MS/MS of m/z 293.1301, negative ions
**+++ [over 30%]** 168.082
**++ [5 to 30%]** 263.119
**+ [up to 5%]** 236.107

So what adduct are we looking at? [M-H]-
Exact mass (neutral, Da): 294.1368
MolecularFormula: C18H18N2O2
Write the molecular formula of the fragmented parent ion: C18H17N2O2-
Mass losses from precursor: CH2O (formaldehyde) to 263.119
Groups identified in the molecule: amide, benzene ring, pyridine
Translate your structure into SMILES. Cc1cccc(-c2cncc(C(=O)NC3C4COCC43)c2)c1
MS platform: Bruker timsTOF Pro 2
Collision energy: 40 eV
Collision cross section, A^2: 182.9
